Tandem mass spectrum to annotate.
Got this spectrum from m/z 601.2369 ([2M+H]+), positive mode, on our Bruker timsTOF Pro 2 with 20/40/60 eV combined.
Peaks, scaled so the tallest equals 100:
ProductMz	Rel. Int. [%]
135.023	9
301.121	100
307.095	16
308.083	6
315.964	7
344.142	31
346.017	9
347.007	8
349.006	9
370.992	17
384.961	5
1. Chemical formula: C13H20N2O4S
2. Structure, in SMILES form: Cc1ccc(S(=O)(=O)N2CCN(CC(C)C)C(=O)C2)o1
